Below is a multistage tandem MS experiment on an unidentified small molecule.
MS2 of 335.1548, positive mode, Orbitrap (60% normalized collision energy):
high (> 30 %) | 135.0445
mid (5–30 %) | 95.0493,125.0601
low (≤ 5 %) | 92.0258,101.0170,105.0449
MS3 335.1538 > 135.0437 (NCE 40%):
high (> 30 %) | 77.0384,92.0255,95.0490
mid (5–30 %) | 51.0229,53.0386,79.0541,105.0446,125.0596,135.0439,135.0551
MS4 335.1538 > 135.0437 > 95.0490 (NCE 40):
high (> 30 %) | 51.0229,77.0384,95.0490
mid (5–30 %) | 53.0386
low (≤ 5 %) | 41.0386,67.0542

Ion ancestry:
C16H23N4O2S+ -(C8H16N4S)-> C8H7O2+ -(C2O)-> C6H7O+
Adduct	[M+H]+
Formula	C16H22N4O2S
Smiles	c1(OC)ccc(C(=O)NCc2nnc(SC)n2CCCC)cc1
